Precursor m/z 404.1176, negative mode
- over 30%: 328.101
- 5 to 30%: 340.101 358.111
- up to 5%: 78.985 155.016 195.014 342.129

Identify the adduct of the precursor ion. [M+HCOO]-
Formulas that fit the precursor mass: C19H21NO4S (+0.7 ppm), C14H19ClFN5O3 (+9.3 ppm), C8H18F5N5O5 (-9.5 ppm); 84 CHNOPSFCl formulas within 10 ppm
Formula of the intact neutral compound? C19H21NO4S
Functional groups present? amide, sulfone, alcohol, benzene ring
Write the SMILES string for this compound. CS(=O)(=O)c1ccccc1CC(=O)N1CCc2ccccc2C1CO
Instrument: Bruker timsTOF Pro 2
Collision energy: 20 eV
Collision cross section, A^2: 191.8
